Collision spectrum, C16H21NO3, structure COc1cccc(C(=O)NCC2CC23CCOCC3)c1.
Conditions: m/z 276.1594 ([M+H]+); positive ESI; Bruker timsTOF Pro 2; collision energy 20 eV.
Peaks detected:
30-100%: [135.0444]
5-30%: [276.1598,258.1493,246.1489,164.0711,152.0707,121.0648,107.0855]
0-5%: [125.0966,124.1122,95.0858,81.0697,79.0545]
CCS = 164.2
